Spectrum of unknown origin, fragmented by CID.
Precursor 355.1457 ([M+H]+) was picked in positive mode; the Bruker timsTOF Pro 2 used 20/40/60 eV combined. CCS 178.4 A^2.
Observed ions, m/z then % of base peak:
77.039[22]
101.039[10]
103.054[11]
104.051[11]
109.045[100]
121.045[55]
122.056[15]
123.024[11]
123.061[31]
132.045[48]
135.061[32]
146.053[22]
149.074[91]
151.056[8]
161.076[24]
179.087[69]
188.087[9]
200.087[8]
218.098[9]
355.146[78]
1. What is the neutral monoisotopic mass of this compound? 354.1380
2. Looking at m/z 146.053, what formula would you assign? C10H7F+
3. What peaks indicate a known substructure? 109.045 = fluorobenzyl; 77.039 = phenyl
4. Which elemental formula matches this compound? C20H19FN2O3
5. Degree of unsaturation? 12
6. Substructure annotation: benzene ring; aryl fluoride
7. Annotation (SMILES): C(Oc1ccccc1)c1noc(C2(c3ccc(F)cc3)CCOCC2)n1
